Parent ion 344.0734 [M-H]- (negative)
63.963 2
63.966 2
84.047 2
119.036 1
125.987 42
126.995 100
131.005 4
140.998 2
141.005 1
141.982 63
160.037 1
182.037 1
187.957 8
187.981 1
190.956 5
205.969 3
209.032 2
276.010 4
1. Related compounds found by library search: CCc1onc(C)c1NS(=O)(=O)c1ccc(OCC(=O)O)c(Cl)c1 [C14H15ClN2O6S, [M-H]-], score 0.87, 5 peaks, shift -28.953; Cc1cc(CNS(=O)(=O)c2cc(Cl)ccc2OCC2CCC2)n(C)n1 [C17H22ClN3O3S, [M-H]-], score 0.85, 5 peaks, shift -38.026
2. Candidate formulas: C15H20ClNO4S (+1.5 ppm), C19H9F2N5 (-5.6 ppm), C14H15N7S2 (-6.8 ppm), C10H18ClF2N5O2S (-9.0 ppm); 91 CHNOPSFCl formulas within 10 ppm
3. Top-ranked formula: C15H20ClNO4S
4. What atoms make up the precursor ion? C15H19ClNO4S-
5. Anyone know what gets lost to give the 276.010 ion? C5H8
6. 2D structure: O=S(=O)(NC1CCOC1)c1cc(Cl)ccc1OCCC1CC1
7. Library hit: 5-chloro-2-(2-cyclopropylethoxy)-N-(oxolan-3-yl)benzene-1-sulfonamide
8. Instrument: Bruker timsTOF Pro 2
9. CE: 60 eV
10. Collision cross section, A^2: 177.5
